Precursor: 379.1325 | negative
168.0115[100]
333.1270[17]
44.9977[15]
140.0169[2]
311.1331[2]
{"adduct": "[M+HCOO]-", "formula": "C17H22N2O3S", "neutral_losses": "CH2O2 (formic acid from the adduct) to 333.1270", "smiles": "C(CCC)Oc1ccc(NC(=O)NCC(O)c2cccs2)cc1", "instrument": "Orbitrap ID-X", "collision_energy": "NCE 20"}
